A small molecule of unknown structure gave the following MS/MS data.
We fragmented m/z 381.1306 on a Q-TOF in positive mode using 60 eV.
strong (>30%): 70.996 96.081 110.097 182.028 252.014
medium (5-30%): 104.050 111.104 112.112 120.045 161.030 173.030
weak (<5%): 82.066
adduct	[M+H]+
formula	C18H24N2O3S2
groups	alcohol; tertiary amine; benzene ring; pyrrolidine; thiazole
smiles	CC(C)(O)C1CCCN1Cc1csc(-c2ccc(S(C)(=O)=O)cc2)n1
name	2-(1-{[2-(4-methanesulfonylphenyl)-1,3-thiazol-4-yl]methyl}pyrrolidin-2-yl)propan-2-ol
